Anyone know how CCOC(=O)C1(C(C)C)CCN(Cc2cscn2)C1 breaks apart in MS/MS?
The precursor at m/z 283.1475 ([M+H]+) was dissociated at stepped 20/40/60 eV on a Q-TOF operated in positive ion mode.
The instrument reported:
- big peaks: 98.007	209.111	283.148
- mid-size peaks: 70.996	96.082	111.105	237.106
- small peaks: 110.097
